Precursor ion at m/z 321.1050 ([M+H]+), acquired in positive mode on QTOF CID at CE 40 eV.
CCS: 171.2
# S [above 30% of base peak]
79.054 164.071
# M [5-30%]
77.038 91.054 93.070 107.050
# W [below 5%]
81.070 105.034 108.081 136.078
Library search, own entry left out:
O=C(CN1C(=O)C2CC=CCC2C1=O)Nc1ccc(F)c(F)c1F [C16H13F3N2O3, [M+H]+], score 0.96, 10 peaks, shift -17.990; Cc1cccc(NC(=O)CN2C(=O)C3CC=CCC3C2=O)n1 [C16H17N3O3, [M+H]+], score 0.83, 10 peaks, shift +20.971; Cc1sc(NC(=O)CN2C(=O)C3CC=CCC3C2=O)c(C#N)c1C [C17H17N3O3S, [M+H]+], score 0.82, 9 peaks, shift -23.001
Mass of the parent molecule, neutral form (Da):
320.0972
Top-ranked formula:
C16H14F2N2O3
Rings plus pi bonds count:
10
Which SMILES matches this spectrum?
O=C(CN1C(=O)C2CC=CCC2C1=O)Nc1cc(F)ccc1F
